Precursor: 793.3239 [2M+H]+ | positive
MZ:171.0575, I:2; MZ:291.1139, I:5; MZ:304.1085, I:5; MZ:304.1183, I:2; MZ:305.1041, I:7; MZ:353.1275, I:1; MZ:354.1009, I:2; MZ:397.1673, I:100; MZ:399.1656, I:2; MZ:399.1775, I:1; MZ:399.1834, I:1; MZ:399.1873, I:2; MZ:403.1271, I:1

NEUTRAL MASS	396.1586
FORMULA	C24H20N4O2
SMILES	c1(C)ccc(C2c3c(-c4ccccc4O)n[nH]c3C(=O)N2Cc2cccnc2)cc1
INSTRUMENT	Bruker timsTOF Pro 2
COLLISION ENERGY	stepped 20/40/60 eV
CCS	273.0
